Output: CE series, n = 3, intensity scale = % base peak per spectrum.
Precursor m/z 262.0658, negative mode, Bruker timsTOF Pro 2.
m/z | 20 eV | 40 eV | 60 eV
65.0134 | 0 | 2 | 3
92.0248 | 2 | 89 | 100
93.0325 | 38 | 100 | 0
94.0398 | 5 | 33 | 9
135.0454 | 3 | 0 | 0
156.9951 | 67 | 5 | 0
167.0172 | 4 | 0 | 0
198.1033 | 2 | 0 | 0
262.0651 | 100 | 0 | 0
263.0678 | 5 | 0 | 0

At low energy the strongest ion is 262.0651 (C12H12N3O2S-), but at high energy 92.0248 (C4H2N3-) outgrows it.
adduct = [M-H]-
fragments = 156.9951 C4H3N3O2S-, 94.0398 C4H4N3-, 92.0248 C4H2N3-
formula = C12H13N3O2S
smiles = Cc1cccc(CS(=O)(=O)Nc2cnccn2)c1
